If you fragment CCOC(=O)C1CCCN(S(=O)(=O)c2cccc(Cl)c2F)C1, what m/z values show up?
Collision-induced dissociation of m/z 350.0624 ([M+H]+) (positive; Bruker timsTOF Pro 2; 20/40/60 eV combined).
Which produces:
Intense [above 30% of base peak]: 128.9908,192.9530,276.0265. Moderate [5-30%]: 82.0653,83.0730,108.9841,156.9971,221.9794,304.0210. Faint [below 5%]: 350.0635.
Ion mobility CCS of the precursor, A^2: 169.1
